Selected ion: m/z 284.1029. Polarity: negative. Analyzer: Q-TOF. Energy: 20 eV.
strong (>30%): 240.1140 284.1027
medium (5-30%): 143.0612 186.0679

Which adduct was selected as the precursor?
[M-H]-
Give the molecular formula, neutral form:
C15H15N3O3
Ring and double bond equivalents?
10
Which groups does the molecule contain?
carboxylic acid; amide; benzene ring; pyrrolidine; imidazole
Report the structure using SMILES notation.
O=C(O)C1CCN(C(=O)c2ccc(-n3ccnc3)cc2)C1
